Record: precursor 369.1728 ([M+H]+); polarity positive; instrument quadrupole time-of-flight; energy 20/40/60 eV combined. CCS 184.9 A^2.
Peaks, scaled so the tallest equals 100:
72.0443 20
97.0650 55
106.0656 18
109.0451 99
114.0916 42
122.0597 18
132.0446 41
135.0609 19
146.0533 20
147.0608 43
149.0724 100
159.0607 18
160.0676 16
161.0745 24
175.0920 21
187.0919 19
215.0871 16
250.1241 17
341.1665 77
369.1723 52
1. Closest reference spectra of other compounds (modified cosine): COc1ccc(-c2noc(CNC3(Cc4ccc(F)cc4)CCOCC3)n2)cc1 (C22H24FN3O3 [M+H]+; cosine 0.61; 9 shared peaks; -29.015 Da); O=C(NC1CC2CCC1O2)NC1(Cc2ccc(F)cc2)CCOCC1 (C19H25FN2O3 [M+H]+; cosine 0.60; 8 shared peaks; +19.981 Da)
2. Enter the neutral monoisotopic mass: 368.1649
3. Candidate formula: C20H21FN4O2
4. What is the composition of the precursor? C20H22FN4O2+
5. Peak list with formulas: 147.0608 C10H8F+; 109.0451 C7H6F+; 97.0650 C6H9O+
6. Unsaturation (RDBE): 12
7. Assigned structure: O=C(Cn1nnc2ccccc21)NCC1(c2cccc(F)c2)CCOCC1
